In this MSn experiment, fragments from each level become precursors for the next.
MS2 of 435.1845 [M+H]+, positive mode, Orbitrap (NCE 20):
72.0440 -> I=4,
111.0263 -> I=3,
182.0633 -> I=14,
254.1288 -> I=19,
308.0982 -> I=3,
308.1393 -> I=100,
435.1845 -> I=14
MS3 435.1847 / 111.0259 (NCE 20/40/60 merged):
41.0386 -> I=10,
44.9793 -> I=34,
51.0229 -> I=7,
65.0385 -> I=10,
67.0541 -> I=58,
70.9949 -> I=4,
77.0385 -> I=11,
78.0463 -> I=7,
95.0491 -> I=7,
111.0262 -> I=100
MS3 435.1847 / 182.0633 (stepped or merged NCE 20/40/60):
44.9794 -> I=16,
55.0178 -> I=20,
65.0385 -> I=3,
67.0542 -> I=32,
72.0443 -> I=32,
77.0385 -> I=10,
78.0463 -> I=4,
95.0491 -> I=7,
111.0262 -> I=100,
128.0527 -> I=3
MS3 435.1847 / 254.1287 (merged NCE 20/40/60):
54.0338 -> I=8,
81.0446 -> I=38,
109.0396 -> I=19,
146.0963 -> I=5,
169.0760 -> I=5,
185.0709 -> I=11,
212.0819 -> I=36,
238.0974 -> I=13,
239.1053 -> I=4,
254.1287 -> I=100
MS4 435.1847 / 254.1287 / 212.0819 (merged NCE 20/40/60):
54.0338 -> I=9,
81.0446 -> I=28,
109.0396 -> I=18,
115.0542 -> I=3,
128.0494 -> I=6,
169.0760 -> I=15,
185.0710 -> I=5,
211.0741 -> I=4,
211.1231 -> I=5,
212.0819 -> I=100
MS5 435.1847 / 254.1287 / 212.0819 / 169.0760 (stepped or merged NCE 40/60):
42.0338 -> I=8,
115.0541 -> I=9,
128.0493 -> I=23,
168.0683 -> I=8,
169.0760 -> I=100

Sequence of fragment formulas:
C24H27N4O2S+, minus C18H20N4O2 gives C6H7S+
C24H27N4O2S+, minus C15H15N3O gives C9H12NOS+
C24H27N4O2S+, minus C9H11NOS gives C15H16N3O+, minus C3H6 gives C12H10N3O+, minus CHNO gives C11H9N2+
{"formula": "C24H26N4O2S", "smiles": "CC(C)c1ccc(-c2cc3c(=O)n(CCC(=O)NCCc4cccs4)ccn3n2)cc1"}
